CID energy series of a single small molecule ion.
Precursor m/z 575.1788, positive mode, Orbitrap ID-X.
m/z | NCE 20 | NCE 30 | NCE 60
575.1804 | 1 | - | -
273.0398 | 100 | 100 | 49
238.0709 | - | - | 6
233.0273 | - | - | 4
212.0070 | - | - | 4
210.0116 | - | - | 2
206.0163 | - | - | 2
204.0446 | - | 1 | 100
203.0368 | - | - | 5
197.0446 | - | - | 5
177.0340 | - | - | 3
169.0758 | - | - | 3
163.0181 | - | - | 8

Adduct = [M+H]+
Formula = C27H26ClF3N6O3
Smiles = c1cc(Cl)cc(-n2ccc(C)n2)c1C(Oc1cc(-c2ccc(CC(N)C(=O)OCC)cc2)nc(N)n1)C(F)(F)F
Name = Telotristat ethyl
